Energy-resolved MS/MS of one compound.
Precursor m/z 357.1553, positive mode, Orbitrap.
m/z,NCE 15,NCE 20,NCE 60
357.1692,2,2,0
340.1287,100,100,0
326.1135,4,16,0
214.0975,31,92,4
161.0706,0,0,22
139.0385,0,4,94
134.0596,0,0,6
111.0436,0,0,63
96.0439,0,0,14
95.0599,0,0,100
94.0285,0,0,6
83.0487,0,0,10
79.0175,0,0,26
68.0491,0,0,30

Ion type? [M+NH4]+
Which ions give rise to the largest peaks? 340.1287 C18H18N3O4+; 326.1135 C17H16N3O4+; 214.0975 C12H12N3O+; 139.0385 C7H7O3+; 111.0436 C6H7O2+; 83.0487 C5H7O+; 79.0175 C5H3O+
Molecular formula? C18H17N3O4
Structure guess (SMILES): COC(=O)c1ccc(Cn2nc(C3CC3)n(-c3ccccc3)c2=O)o1
